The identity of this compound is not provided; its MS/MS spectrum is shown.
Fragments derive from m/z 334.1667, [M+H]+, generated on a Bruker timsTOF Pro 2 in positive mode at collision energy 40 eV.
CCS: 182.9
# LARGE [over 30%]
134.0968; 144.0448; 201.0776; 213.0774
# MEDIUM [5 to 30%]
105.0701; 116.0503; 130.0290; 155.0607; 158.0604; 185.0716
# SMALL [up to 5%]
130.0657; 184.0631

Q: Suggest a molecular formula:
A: C19H19N5O
Q: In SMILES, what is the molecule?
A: Cc1cccc(NCc2nnc3n(C)c(=O)c4ccccc4n23)c1C
